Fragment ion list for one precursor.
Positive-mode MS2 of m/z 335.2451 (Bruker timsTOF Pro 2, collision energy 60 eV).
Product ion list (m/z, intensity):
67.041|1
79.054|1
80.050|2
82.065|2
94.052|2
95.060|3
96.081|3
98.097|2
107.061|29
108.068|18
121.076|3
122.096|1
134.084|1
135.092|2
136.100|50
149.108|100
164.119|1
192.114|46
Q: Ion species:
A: [M+H]+
Q: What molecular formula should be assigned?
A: C18H30N4O2
Q: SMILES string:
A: CCOCC1CCCN(C(=O)NCCc2cn3c(n2)CCCC3)C1
Q: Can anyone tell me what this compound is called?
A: 3-(ethoxymethyl)-N-(2-{5H,6H,7H,8H-imidazo[1,2-a]pyridin-2-yl}ethyl)piperidine-1-carboxamide
